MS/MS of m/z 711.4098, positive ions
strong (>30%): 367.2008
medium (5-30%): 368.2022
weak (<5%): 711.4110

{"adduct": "[2M+Na]+", "formula": "C20H28N2O3", "precursor_ion": "C40H56N4NaO6+", "instrument": "Bruker timsTOF Pro 2", "collision_energy": "stepped 20/40/60 eV", "ccs": "276.4"}
